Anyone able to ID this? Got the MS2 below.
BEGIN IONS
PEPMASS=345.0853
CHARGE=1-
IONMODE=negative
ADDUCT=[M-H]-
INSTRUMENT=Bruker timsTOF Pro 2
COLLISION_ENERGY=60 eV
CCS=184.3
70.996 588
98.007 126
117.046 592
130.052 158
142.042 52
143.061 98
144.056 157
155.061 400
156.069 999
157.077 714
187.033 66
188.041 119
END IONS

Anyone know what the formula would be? C16H18N4OS2
Top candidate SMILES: CSCCC(NC(=O)c1scnc1C)c1nc2ccccc2[nH]1
What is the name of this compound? N-[1-(1H-1,3-benzodiazol-2-yl)-3-(methylsulfanyl)propyl]-4-methyl-1,3-thiazole-5-carboxamide
